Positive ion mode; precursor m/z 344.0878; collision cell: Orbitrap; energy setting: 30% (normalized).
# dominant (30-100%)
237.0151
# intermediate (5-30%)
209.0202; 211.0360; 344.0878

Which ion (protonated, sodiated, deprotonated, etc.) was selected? [M+H]+. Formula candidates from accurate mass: C12H17F4N3S2 (+1.5 ppm), C9H18F5N3OS2 (-1.8 ppm), C17H17N3OS2 (-2.3 ppm), C9H15F6N3O2S (+4.7 ppm); 46 CHNOPSFCl formulas within 5 ppm. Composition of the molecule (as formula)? C17H17N3OS2. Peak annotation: 237.0151 C10H9N2OS2+, 211.0360 C9H11N2S2+, 209.0202 C9H9N2S2+. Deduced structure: c12ncnc(SCC(=O)Nc3ccccc3C)c1c(C)c(C)s2.
